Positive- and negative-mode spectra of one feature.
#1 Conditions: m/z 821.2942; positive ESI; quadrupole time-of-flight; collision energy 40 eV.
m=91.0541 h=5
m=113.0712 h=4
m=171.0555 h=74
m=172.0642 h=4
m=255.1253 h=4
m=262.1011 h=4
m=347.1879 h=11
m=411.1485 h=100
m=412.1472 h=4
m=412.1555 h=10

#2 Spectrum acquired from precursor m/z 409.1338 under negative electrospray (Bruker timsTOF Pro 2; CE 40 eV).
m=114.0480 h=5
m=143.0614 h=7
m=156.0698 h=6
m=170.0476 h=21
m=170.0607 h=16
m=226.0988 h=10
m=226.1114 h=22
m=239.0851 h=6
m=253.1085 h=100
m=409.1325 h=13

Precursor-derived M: 410.1435 from 821.2942 as [2M+H]+; 410.1411 from 409.1338 as [M-H]-.
formula: C21H22N4O3S
fragments: from the [M-H]- precursor, 253.1085 C14H13N4O-; 239.0851 C11H15N2O2S-; 226.1114 C14H14N2O-; 226.0988 C13H12N3O-; 143.0614 C9H7N2-
smiles: n1[nH]cc(C(=O)N2CCN(S(=O)(=O)Cc3ccccc3)CC2)c1-c1ccccc1
